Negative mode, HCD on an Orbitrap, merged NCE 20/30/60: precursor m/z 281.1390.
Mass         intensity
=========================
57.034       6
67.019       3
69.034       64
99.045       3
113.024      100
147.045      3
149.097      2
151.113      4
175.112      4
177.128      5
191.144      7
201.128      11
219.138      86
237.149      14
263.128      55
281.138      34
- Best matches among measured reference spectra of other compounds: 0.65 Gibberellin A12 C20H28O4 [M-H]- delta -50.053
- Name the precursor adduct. [M-H]-
- Which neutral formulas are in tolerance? C9H15FN10 (-0.9 ppm), C15H22O5 (-1.6 ppm), C9H23N4O4P (+2.1 ppm); 10 CHNOPSFCl formulas within 5 ppm
- What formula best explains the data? C15H22O5
- Which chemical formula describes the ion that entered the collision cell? C15H21O5-
- Note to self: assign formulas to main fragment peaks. 263.128 C15H19O4-, 237.149 C14H21O3-, 219.138 C14H19O2-, 113.024 C5H5O3-, 69.034 C4H5O-
- Characteristic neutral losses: H2O (water) to 263.128, CO2 (carbon dioxide) to 237.149
- Superclass/class: Lipids and lipid-like molecules > Prenol lipids > Terpene lactones
- Putative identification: Lactarolide a
- Output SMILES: CC1(C)CC2C(O)C3=C(CC(C)(O)C2C1)C(=O)OC3O
- Genus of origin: Lactarius
